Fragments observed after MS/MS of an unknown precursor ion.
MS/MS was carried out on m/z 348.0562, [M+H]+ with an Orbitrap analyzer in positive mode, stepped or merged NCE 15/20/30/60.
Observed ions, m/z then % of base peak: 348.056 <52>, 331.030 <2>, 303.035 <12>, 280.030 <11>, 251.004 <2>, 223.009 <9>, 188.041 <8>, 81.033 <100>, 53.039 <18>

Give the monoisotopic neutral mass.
347.0495
Major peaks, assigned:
280.030 C12H11ClN3OS+, 223.009 C10H8ClN2S+, 188.041 C10H8N2S+, 81.033 C5H5O+, 53.039 C4H5+
Assign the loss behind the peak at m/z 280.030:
C4H4O
Top-ranked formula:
C16H14ClN3O2S
Assigned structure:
c1ccc(Cl)cc1Nc1nc(CC(=O)NCc2ccco2)cs1
